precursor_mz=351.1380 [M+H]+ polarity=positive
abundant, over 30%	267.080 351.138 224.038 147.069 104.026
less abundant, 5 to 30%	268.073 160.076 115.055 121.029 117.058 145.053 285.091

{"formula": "C17H22N2O4S", "precursor_ion": "C17H23N2O4S+", "fragments": "267.080 C12H15N2O3S+; 224.038 C10H10NO3S+; 147.069 C9H9NO+", "groups": "amide, sulfonamide, benzene ring, morpholine", "smiles": "O=C(c1ccc(S(=O)(=O)NC2CC2)cc1)N1CCOCC12CCC2", "instrument": "Bruker timsTOF Pro 2", "collision_energy": "stepped 20/40/60 eV", "ccs": "186.9"}
